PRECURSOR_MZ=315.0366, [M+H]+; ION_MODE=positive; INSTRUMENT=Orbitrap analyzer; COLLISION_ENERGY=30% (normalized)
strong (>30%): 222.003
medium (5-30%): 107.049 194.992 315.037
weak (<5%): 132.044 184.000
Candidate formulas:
C14H10N4OS2 (-0.9 ppm), C8H15ClF4N2S2 (-2.6 ppm), C9H10F3N2O5P (+4.4 ppm), C17H9F2O2P (-4.8 ppm); 47 CHNOPSFCl formulas within 5 ppm
Molecular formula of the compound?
C14H10N4OS2
rdbe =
12
Functional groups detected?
benzene ring; thiophene
Elucidated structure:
c1ccc(OCc2nn3c(-c4cccs4)nnc3s2)cc1
